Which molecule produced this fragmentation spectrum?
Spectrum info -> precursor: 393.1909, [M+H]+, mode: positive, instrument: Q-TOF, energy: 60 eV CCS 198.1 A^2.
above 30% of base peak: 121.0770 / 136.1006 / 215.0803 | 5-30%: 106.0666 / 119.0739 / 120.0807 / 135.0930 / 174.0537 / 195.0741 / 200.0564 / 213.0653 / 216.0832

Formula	C20H23F3N4O
Smiles	c1cc(NC(=O)C2CCc3nc(C)nc(C(F)(F)F)c3C2)c(C)c(N(C)C)c1
